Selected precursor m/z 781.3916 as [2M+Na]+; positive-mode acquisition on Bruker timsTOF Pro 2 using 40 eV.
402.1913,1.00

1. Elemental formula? C21H25N5O2
